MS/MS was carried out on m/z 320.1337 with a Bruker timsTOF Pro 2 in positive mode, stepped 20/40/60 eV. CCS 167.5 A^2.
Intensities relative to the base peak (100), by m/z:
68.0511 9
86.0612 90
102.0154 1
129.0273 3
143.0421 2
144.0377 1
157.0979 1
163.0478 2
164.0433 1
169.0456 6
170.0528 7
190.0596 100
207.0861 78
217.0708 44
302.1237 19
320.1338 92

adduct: [M+H]+
formula: C12H16F3N5O2
name: 4-hydroxy-N-(2-{[4-(trifluoromethyl)pyrimidin-2-yl]amino}ethyl)pyrrolidine-2-carboxamide
smiles: c1cc(C(F)(F)F)nc(NCCNC(=O)C2CC(O)CN2)n1
